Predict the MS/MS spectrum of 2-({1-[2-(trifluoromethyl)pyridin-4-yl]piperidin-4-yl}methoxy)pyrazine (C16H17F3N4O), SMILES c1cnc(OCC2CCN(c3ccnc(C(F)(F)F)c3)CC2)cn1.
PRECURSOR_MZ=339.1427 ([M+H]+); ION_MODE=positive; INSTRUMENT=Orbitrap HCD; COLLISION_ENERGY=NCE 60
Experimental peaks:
41.039[12] C3H5+
55.054[7] C4H7+
69.070[48] C5H9+
79.054[3] C6H7+
81.070[4] C6H9+
97.040[9] C4H5N2O+
147.029[7] C6H4F3N+
161.045[4]
173.032[18] C7H4F3N2+
173.052[4]
175.048[67] C7H6F3N2+
176.055[4] C7H7F3N2+
187.048[3] C8H6F3N2+
189.063[68] C8H8F3N2+
201.063[22] C9H8F3N2+
213.063[5] C10H8F3N2+
214.072[8] C10H9F3N2+
215.079[33] C10H10F3N2+
223.104[4] C12H13F2N2+
243.110[100] C12H14F3N2+
